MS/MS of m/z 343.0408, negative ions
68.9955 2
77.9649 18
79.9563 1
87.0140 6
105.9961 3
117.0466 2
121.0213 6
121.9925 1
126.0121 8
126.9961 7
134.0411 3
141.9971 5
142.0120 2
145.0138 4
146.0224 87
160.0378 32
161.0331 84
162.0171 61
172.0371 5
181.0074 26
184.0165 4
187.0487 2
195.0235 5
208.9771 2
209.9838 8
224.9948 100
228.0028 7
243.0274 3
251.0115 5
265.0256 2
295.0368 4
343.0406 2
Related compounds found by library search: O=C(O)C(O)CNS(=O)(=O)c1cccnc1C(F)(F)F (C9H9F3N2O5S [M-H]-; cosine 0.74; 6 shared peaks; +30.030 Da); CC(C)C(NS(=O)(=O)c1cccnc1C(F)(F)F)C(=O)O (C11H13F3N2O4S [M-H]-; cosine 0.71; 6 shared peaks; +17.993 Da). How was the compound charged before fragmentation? [M-H]-. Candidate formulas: C11H15F3N2O3S2 (+1.3 ppm), C24H8O3 (+2.1 ppm), C15H14ClFO6 (+5.2 ppm); 130 CHNOPSFCl formulas within 10 ppm. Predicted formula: C11H15F3N2O3S2. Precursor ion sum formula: C11H14F3N2O3S2-. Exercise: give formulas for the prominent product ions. 224.9948 C6H4F3N2O2S-, 209.9838 C6H3F3NO2S-, 181.0074 C7H5N2O2S-, 146.0224 C6H3F3N-, 77.9649 NO2S-. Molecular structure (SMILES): CSC(CO)C(C)NS(=O)(=O)c1cccnc1C(F)(F)F. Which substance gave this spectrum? N-[4-hydroxy-3-(methylsulfanyl)butan-2-yl]-2-(trifluoromethyl)pyridine-3-sulfonamide. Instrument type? Bruker timsTOF Pro 2. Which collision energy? 40 eV. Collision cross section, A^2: 164.7.
